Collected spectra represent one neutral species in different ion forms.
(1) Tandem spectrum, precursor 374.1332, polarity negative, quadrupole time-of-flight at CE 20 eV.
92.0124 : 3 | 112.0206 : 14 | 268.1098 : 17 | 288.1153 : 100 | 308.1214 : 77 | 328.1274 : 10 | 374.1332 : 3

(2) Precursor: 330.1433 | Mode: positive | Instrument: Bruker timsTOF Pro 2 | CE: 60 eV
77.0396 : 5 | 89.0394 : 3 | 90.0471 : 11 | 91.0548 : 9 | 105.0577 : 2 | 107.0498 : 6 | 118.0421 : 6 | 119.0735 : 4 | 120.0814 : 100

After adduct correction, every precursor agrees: 329.1350 from 374.1332 as [M+HCOO]-, 329.1360 from 330.1433 as [M+H]+.
Chemical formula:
C15H18F3N3O2
Give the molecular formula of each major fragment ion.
from the [M+H]+ precursor, 119.0735 C8H9N+; 91.0548 C7H7+
Inferred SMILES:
CNC(=O)c1ccc(CN2CC(C(N)=O)C(C(F)(F)F)C2)cc1
